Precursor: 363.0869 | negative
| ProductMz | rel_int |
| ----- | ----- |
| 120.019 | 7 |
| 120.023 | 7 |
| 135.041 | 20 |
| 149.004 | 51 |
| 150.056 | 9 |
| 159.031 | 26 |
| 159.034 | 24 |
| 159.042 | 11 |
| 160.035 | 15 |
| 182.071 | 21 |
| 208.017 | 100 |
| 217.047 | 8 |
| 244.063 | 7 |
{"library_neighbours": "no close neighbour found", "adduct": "[M-H]-", "neutral_mass": "364.0938", "formula": "C16H17ClN4O4", "precursor_ion": "C16H16ClN4O4-", "rdbe": "10", "smiles": "c1cc(C(=O)OC)ccc1-n1ncc(N(C)CC(=O)NC)c(Cl)c1=O", "instrument": "Bruker timsTOF Pro 2", "collision_energy": "40 eV", "ccs": "183.8"}
